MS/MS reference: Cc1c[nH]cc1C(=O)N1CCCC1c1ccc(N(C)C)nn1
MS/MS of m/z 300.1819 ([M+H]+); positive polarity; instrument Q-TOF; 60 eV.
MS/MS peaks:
108.0447 100
164.1191 48
124.0876 39
176.1192 35
133.0781 28
161.0953 24
131.0614 23
80.0511 22
160.0875 17
106.0656 14
91.0547 14
174.1038 12
120.0791 11
Ion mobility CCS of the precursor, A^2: 172.8
